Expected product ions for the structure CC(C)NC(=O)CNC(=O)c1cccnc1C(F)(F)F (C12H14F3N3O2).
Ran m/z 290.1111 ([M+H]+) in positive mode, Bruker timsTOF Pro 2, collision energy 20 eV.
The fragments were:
{174.0168, 100} <C7H3F3NO+>; {203.0433, 71} <C8H6F3N2O+>; {231.0377, 28} <C9H6F3N2O2+>; {100.0763, 8} <C5H10NO+>; {290.1120, 6} <C12H15F3N3O2+>; {230.0535, 4} <C9H7F3N3O+>; {272.1018, 3} <C12H13F3N3O+>
